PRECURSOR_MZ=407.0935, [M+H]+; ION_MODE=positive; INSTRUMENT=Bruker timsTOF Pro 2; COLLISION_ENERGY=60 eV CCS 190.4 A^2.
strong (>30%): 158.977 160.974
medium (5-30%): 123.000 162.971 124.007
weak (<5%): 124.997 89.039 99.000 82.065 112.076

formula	C20H20Cl2N2O3
smiles	NC(=O)C1CCN(C(=O)c2ccccc2OCc2ccc(Cl)cc2Cl)CC1
